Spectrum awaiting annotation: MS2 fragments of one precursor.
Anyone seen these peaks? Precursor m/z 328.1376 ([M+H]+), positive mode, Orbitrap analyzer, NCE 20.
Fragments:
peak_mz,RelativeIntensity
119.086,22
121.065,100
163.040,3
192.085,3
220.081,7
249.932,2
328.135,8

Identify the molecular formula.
C19H21NO2S
Which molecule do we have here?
2-(4-ethylphenyl)-3-(4-methoxybenzyl)-1,3-thiazolidin-4-one
Annotated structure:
CCc1ccc(C2SCC(=O)N2Cc2ccc(OC)cc2)cc1
